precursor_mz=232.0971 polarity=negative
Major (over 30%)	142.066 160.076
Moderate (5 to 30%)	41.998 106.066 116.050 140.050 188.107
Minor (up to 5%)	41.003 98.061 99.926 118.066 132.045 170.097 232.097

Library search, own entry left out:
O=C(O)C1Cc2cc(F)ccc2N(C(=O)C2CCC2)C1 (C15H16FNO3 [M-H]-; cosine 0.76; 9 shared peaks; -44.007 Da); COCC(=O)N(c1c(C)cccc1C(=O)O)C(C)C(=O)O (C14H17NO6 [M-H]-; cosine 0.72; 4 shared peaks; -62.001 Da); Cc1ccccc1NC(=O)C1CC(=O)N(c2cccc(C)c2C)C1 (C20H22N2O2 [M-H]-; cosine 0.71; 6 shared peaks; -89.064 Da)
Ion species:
[M-H]-
Formulas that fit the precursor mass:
C7H16N5O2P (+0.9 ppm), C8H15F4NO2 (+2.1 ppm), C6H12FN7O2 (+3.1 ppm), C13H15NO3 (-3.5 ppm); 6 CHNOPSFCl formulas within 5 ppm
Predicted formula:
C13H15NO3
Note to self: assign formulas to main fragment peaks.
188.107 C12H14NO-; 160.076 C10H10NO-; 142.066 C10H8N-; 140.050 C10H6N-; 116.050 C8H6N-; 106.066 C7H8N-; 98.061 C5H8NO-; 41.998 CNO-
Substructure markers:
41.998 = cyanate
Inferred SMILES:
Cc1ccc(C(=O)O)cc1NC(=O)C1CCC1
MS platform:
Orbitrap ID-X, MSn scans merged into one pseudo-MS2
Collision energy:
merged NCE 20/30/40/60
